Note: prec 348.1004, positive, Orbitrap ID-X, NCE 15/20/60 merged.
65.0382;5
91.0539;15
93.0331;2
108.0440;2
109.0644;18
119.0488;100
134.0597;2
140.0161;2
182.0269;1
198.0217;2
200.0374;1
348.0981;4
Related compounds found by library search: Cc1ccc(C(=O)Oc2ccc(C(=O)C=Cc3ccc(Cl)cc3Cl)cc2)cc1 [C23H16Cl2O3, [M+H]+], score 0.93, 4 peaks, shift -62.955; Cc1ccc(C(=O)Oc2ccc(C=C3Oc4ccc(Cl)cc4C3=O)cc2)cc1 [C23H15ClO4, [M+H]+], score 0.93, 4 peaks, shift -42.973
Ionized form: [M+H]+
Candidate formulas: C16H17N3O4S (-2.5 ppm), C12H20ClF2NO6 (-4.6 ppm), C9H23ClN5O3PS (-4.8 ppm); 43 CHNOPSFCl formulas within 5 ppm
MolecularFormula: C16H17N3O4S
Key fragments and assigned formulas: 119.0488 C8H7O+, 91.0539 C7H7+
Neutral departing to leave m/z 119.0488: C8H11N3O3S
What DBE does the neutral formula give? 10
Candidate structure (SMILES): CC(=O)Nc1ccc(S(=O)(=O)NNC(=O)c2cccc(C)c2)cc1
